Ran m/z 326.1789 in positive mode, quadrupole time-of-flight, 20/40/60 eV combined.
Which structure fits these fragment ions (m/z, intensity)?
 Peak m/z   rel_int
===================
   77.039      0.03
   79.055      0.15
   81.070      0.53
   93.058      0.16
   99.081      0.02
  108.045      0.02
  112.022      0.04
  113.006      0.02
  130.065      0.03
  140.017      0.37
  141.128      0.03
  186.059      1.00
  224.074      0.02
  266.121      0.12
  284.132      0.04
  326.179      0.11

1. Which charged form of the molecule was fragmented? [M+H]+
2. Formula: C17H27NO3S
3. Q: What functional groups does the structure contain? aniline nitrogen, benzene ring
4. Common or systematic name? 2-(ethanesulfonyl)-N-[4-(propan-2-yloxy)cyclohexyl]aniline
5. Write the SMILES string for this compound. CCS(=O)(=O)c1ccccc1NC1CCC(OC(C)C)CC1
